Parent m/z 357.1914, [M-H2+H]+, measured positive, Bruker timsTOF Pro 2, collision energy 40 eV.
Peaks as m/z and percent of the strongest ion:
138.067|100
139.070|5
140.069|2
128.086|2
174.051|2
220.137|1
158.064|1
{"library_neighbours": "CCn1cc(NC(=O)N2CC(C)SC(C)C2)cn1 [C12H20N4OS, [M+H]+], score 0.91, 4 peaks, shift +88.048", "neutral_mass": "358.2005", "formula": "C19H26N4O3", "smiles": "CCOc1cc2c(cc1OCC)CN(C(=O)c1c(C)nn(C)c1N)CC2", "name": "4-(6,7-diethoxy-1,2,3,4-tetrahydroisoquinoline-2-carbonyl)-1,3-dimethyl-1H-pyrazol-5-amine"}
